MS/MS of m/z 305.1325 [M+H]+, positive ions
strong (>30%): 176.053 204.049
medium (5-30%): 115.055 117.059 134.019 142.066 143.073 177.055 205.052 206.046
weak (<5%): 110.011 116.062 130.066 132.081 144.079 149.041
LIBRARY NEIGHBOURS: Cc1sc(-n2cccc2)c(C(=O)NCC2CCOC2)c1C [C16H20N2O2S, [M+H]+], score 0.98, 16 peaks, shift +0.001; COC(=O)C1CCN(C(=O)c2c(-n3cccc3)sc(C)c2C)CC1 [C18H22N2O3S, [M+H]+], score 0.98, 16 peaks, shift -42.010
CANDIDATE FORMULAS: C16H20N2O2S (+2.2 ppm), C15H25ClO2S (-3.8 ppm), C18H21ClO2 (+7.3 ppm), C9H17FN8OS (+7.3 ppm), C10H20ClF3N4O (-8.4 ppm); 42 CHNOPSFCl formulas within 10 ppm
FORMULA: C16H20N2O2S
RDBE: 8
SMILES: Cc1sc(-n2cccc2)c(C(=O)NC2CCOCC2)c1C
NAME: 4,5-dimethyl-N-(oxan-4-yl)-2-(1H-pyrrol-1-yl)thiophene-3-carboxamide
INSTRUMENT: Bruker timsTOF Pro 2
COLLISION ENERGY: stepped 20/40/60 eV
CCS: 168.5
